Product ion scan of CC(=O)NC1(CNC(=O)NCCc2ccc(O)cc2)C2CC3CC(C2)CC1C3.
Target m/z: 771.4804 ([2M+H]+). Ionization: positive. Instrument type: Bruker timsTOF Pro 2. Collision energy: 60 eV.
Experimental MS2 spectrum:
121.065 46 C8H9O+
138.093 41 C8H12NO+
164.145 19 C11H18N+
190.122 12 C12H16NO+
205.172 4
206.156 14 C13H20NO+
207.150 100 C12H19N2O+
223.181 9 C13H23N2O+
249.160 48 C14H21N2O2+
326.225 2 C20H28N3O+
327.208 15 C20H27N2O2+
386.242 2 C22H32N3O3+
Ion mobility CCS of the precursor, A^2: 279.9
